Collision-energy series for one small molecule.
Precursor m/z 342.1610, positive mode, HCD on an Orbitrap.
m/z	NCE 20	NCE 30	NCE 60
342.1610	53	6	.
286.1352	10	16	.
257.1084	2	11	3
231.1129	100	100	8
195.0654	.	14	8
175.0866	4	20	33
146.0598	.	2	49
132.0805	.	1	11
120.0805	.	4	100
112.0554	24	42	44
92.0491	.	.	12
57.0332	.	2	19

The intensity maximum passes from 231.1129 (C13H15N2O2+) at low energy to 120.0805 (C8H10N+) at high energy.
- Precursor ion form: [M+H]+
- What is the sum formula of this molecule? C19H20FN3O2
- Structure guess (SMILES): CCC(=O)N1CCc2ccc(NC(=O)Nc3ccccc3F)cc2C1
